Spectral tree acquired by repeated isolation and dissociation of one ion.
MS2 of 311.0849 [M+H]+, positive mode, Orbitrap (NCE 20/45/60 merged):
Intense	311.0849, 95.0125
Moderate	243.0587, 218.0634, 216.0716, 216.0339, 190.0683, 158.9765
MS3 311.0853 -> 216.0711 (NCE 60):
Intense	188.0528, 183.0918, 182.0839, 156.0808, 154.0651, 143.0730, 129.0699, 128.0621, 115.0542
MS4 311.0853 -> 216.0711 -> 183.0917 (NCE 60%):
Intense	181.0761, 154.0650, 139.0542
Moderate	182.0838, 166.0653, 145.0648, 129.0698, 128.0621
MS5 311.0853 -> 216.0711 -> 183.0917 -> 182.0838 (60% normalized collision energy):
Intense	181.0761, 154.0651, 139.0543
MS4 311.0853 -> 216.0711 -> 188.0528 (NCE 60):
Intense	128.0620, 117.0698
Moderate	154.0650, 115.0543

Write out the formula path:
C17H15N2O2S+ -(C5H3O2)-> C12H12N2S+ -(HS)-> C12H11N2+ -(H)-> C12H10N2+
C17H15N2O2S+ -(C5H3O2)-> C12H12N2S+ -(CH2N)-> C11H10NS+
{"formula": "C17H14N2O2S", "smiles": "Cn1c2c(sc1=NC(=O)c1ccco1)CCc1ccccc1-2"}
